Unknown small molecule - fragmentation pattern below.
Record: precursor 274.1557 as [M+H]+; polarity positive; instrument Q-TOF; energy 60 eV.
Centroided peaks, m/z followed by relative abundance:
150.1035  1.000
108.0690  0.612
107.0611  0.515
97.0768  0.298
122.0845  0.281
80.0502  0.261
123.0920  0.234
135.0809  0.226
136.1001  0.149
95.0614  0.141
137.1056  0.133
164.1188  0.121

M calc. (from [M+H]+): 274.1557 - 1.0073 = 273.1484 Da
formula_candidates=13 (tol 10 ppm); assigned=C15H19N3O2; error=+2.6 ppm; rdbe=8
Explained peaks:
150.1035 C8H12N3+, loss of C7H8O2
122.0845 C7H10N2+, loss of C8H10NO2
108.0690 C6H8N2+, loss of C9H12NO2
107.0611 C6H7N2+, loss of C9H13NO2
80.0502 C5H6N+, loss of C10H14N2O2
Cleaved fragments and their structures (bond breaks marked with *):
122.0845 *c1cc(CC)nc(C)n1
The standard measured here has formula C15H19N3O2 and structure CCc1cc(N2CCOC(c3ccco3)C2)nc(C)n1.
